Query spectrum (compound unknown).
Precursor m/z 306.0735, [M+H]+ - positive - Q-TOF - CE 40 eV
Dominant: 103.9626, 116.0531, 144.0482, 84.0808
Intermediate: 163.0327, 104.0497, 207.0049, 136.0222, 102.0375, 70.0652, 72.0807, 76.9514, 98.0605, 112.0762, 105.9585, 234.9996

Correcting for [M+H]+, the parent compound comes out at 306.0735 - 1.0073 = 305.0662 Da.
Neutral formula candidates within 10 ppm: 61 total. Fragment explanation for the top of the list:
C14H15N3OS2 +1.9 ppm, 98%
C11H16FN3O2S2 -1.9 ppm, 91%
C12H20NO2PS2 -3.6 ppm, 85%
Best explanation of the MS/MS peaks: C14H15N3OS2 (+1.9 ppm, RDBE 9).
Assigned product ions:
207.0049 C9H7N2S2+, loss of C5H9NO
163.0327 C8H7N2S+, loss of C6H9NOS
144.0482 C6H10NOS+, loss of C8H6N2S
116.0531 C5H10NS+, loss of C9H6N2OS
84.0808 C5H10N+, loss of C9H6N2OS2
The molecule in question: 2-[(3-phenyl-1,2,4-thiadiazol-5-yl)sulfanyl]-1-(pyrrolidin-1-yl)ethan-1-one (C14H15N3OS2), SMILES O=C(CSc1nc(-c2ccccc2)ns1)N1CCCC1.
